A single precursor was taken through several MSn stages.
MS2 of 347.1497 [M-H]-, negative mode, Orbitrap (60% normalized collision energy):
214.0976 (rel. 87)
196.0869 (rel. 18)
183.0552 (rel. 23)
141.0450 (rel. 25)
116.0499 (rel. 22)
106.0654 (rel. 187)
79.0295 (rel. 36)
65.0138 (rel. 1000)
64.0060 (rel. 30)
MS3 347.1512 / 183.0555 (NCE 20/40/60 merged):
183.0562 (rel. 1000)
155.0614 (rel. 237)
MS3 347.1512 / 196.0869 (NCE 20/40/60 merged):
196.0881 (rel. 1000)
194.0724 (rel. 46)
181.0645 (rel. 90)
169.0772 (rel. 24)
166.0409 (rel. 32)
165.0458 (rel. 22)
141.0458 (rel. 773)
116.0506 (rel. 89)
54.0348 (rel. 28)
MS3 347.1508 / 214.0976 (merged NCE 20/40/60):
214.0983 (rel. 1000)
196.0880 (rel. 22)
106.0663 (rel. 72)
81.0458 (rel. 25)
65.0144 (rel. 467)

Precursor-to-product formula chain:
C20H19N4O2-, minus C9H12N2O gives C11H7N2O-
C20H19N4O2-, minus C8H9NO2 gives C12H10N3-
C20H19N4O2-, minus C8H7NO gives C12H12N3O-
- Anyone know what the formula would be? C20H20N4O2
- Which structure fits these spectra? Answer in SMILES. Cc1ccccc1NC(=O)c1cc(C(=O)Nc2ccccc2C)n(C)n1
- Exam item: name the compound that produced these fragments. 1-methyl-N~3~,N~5~-bis(2-methylphenyl)-1H-pyrazole-3,5-dicarboxamide
